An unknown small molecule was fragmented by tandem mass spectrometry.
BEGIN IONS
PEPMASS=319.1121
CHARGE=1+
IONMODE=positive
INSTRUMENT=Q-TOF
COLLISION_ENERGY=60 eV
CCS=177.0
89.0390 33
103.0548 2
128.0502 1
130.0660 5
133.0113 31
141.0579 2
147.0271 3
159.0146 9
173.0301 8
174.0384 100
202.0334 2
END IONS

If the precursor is [M+H]+, then M = 319.1121 - 1.0073 = 318.1048 Da.
Mass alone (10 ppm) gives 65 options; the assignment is C16H18N2O3S, error +3.2 ppm, RDBE 9.
Main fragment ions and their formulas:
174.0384 C10H8NS+, loss of C6H11NO3
173.0301 C10H7NS+, loss of C6H12NO3
159.0146 C9H5NS+, loss of C7H14NO3
130.0660 C9H8N+, loss of C7H11NO3S
89.0390 C7H5+, loss of C9H14N2O3S
Substructure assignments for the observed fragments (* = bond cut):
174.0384 *c1cccc(-c2csc(C)n2)c1
173.0301 *c1cccc(-c2csc(C)n2)c1
159.0146 *c1cccc(-c2csc(*)n2)c1
Top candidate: (3R,5S)-5-(hydroxymethyl)-1-[3-(2-methyl-1,3-thiazol-4-yl)benzoyl]pyrrolidin-3-ol, C16H18N2O3S, SMILES Cc1nc(-c2cccc(C(=O)N3CC(O)CC3CO)c2)cs1
